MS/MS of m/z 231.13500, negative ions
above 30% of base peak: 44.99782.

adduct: [M+HCOO]-
neutral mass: 186.1368
candidate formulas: C9H18N2O2 (-0.2 ppm)
formula: C9H18N2O2
name: N-(5-acetamidopentyl)acetamide
smiles: CC(=O)NCCCCCNC(C)=O
instrument: Orbitrap ID-X
collision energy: NCE 20
